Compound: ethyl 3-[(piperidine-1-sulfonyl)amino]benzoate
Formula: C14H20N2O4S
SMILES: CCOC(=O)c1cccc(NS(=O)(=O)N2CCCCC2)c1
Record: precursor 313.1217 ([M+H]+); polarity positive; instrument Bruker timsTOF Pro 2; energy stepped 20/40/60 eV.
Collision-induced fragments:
30-100%: 84.080,92.050,120.045,148.043,267.080
5-30%: 164.071,165.078,313.122
